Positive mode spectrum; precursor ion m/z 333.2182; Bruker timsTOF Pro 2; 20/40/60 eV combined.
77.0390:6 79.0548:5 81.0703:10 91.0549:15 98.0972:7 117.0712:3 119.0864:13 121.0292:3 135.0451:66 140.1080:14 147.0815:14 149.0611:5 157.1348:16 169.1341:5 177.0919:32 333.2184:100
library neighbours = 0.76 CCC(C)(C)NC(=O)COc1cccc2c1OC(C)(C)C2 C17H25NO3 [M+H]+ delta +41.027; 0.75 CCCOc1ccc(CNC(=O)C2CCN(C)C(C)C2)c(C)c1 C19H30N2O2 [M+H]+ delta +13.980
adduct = [M+H]+
candidate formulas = C17H33O4P (-2.2 ppm), C19H28N2O3 (+2.8 ppm), C14H26F2N6O (-8.1 ppm), C24H28O (-9.3 ppm); 18 CHNOPSFCl formulas within 10 ppm
formula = C19H28N2O3
smiles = CC(=O)NC1CCC(NCC(C)(C)c2ccc3c(c2)OCO3)CC1
